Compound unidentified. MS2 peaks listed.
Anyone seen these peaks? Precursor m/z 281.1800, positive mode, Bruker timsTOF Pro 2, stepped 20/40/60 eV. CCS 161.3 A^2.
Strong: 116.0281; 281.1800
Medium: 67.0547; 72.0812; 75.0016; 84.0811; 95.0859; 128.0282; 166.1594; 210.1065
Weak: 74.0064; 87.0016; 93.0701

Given [M+H]+, one obtains M = 281.1800 - 1.0073 = 280.1727 Da.
Within 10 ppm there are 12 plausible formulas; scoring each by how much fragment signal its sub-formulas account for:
C14H24N4S +2.0 ppm, 100%
C11H25FN4OS -2.1 ppm, 72%
C12H26FN2O2P +4.0 ppm, 55%
C16H25ClN2 +7.5 ppm, 39%
Given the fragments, C14H24N4S is the most plausible formula (+2.0 ppm; RDBE 5).
Candidate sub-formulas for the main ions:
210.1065 C10H16N3S+, loss of pyrrolidine (C4H9N)
166.1594 C11H20N+, loss of C3H5N3S
128.0282 C4H6N3S+, loss of C10H19N
116.0281 C3H6N3S+, loss of C11H19N
95.0859 C7H11+, loss of C7H14N4S
84.0811 C5H10N+, loss of C9H15N3S
72.0812 C4H10N+, loss of C10H15N3S
Compound: 3-methyl-N-{[2-(pyrrolidin-1-yl)cyclohexyl]methyl}-1,2,4-thiadiazol-5-amine. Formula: C14H24N4S. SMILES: Cc1nsc(NCC2CCCCC2N2CCCC2)n1.
